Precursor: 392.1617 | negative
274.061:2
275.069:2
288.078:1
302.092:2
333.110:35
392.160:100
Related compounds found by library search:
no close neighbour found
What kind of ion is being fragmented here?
[M-H]-
Uncharged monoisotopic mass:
393.1689
What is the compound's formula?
C22H23N3O4
What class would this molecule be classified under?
Benzodiazines
Functional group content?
methoxy; aniline nitrogen; benzene ring; pyrimidine; alkyne
Propose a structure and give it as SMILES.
C#Cc1cccc(Nc2ncnc3cc(OCCOC)c(OCCOC)cc23)c1
Identify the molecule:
Erlotinib
MS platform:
Orbitrap ID-X
CE:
NCE 20
